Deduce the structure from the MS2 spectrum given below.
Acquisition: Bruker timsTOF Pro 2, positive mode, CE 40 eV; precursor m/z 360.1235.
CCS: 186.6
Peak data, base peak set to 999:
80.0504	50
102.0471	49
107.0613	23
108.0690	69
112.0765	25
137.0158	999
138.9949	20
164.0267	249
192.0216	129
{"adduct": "[M+H]+", "formula": "C17H18ClN5O2", "smiles": "COC1CN(Cc2coc(-c3cccc(Cl)c3)n2)CC1c1c[nH]nn1", "name": "4-[(3S,4S)-1-{[2-(3-chlorophenyl)-1,3-oxazol-4-yl]methyl}-4-methoxypyrrolidin-3-yl]-1H-1,2,3-triazole"}
